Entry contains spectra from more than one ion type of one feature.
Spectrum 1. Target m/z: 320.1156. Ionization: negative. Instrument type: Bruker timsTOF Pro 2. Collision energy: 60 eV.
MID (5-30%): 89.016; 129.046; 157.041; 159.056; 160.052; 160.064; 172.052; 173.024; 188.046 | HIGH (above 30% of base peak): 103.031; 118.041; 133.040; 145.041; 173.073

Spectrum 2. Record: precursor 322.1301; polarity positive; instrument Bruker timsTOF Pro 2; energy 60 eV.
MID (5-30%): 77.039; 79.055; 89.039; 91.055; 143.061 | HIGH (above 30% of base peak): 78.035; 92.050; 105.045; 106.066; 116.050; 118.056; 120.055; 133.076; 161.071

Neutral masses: 321.1229 from 320.1156 as [M-H]-, 321.1228 from 322.1301 as [M+H]+.
Proposed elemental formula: C17H15N5O2. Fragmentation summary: from the [M-H]- precursor, 173.073 C10H9N2O-; 145.041 C8H5N2O-; 133.040 C7H5N2O-; 118.041 C6H4N3-; 103.031 C6H3N2-. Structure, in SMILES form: Cc1[nH]c(=O)c(C#N)c(C)c1CCc1nc(-c2ccccn2)no1.
